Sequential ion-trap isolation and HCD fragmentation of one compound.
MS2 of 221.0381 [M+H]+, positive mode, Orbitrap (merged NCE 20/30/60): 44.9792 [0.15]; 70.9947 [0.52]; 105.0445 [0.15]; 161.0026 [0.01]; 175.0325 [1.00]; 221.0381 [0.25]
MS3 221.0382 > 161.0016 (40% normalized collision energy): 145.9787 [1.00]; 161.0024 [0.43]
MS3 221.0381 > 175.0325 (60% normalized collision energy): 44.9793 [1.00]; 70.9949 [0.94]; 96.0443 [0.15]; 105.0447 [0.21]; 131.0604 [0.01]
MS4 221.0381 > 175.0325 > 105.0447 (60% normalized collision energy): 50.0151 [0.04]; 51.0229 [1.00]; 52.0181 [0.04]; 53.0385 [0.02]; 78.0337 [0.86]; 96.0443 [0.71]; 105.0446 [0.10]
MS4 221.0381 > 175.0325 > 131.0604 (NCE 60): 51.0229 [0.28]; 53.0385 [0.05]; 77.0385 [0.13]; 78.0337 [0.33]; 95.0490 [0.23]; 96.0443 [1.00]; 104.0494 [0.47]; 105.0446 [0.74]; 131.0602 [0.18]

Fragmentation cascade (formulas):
C10H9N2O2S+ -(CH2O2)-> C9H7N2S+ -(CS)-> C8H7N2+
- Elemental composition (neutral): C10H8N2O2S
- Best-matching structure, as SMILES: O=C(O)Cc1csc(-c2ccccn2)n1
